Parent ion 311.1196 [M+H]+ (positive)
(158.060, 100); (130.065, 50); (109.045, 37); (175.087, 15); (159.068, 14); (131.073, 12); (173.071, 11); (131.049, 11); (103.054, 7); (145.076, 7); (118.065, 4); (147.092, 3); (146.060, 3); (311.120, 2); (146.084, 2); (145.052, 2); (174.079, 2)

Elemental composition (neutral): C18H15FN2O2
Which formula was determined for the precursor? C18H16FN2O2+
Label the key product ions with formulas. 158.060 C10H8NO+, 130.065 C9H8N+, 109.045 C7H6F+
Functional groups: amide, benzene ring, pyridine, furan, aryl fluoride
Which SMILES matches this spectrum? O=C(Cc1ccc(F)cc1)NCc1ccc(-c2ccoc2)nc1
Instrument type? Orbitrap ID-X
Energy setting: NCE 60
